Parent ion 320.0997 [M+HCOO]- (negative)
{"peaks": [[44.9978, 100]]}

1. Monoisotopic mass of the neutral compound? 275.1018
2. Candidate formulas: C12H13N5O3 (-1.2 ppm), C11H21Cl2F2N (-1.5 ppm), C9H19F2NO4S (+4.4 ppm); 13 CHNOPSFCl formulas within 5 ppm
3. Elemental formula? C12H13N5O3
4. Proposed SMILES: OCC1OC(n2cnc3c2ncn2ccnc32)CC1O
5. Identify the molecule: Ethenodeoxyadenosine
6. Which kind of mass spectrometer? Orbitrap ID-X
7. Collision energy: NCE 15/20/60 merged
